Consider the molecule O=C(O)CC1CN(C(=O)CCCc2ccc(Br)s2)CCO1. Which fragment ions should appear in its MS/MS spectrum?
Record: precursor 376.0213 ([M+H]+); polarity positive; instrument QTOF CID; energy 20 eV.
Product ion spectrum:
m/z (Th), Relative intensity [%]
376.0213, 13.0
296.0955, 100.0
230.9476, 64.5
151.0208, 3.9
146.0811, 44.9
128.0707, 37.5
123.0268, 12.0
